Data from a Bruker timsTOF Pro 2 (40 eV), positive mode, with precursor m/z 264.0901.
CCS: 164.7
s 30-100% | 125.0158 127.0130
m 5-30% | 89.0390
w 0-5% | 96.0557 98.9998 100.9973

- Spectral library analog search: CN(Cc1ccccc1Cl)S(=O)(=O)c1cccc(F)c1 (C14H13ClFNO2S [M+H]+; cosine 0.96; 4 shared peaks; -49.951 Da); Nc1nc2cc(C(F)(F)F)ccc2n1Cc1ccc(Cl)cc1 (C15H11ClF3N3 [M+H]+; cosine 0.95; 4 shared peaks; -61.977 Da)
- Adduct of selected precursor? [M+H]+
- Assigned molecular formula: C13H14ClN3O
- Suggested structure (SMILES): CCC(=O)Nc1cnn(Cc2ccc(Cl)cc2)c1
